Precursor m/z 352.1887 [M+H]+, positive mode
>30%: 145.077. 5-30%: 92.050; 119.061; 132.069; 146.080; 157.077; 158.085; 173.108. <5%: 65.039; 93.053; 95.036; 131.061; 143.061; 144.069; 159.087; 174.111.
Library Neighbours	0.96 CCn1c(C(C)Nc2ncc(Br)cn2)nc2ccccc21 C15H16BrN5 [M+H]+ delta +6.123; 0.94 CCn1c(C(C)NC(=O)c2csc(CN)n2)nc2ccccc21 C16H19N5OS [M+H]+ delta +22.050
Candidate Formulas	C18H21N7O (+1.9 ppm), C10H22F5N7O (+2.3 ppm), C10H25N9O3S (+3.7 ppm), C14H29N3O5S (-3.9 ppm); 40 CHNOPSFCl formulas within 10 ppm
Formula	C18H21N7O
Smiles	CCn1c(C(C)Nc2cc(COC)nc3ncnn23)nc2ccccc21
Instrument	Bruker timsTOF Pro 2
Collision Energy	60 eV
Ccs	189.2
